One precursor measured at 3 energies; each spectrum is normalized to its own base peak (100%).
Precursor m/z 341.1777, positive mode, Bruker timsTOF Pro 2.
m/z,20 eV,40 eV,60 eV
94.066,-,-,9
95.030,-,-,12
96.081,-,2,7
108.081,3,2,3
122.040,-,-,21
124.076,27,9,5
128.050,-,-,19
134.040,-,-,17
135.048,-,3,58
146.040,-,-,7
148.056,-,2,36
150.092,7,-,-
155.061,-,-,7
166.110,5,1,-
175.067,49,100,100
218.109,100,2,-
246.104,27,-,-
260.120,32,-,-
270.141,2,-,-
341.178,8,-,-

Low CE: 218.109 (C12H13FN3+) most intense. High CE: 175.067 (C10H8FN2+) most intense.
Selected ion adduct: [M+H]+
Composition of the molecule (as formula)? C19H21FN4O
Compound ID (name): 4-{[1-(2-fluorophenyl)-1H-pyrazol-3-yl]methyl}-3-(1-methyl-1H-pyrrol-2-yl)morpholine
Give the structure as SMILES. Cn1cccc1C1COCCN1Cc1ccn(-c2ccccc2F)n1
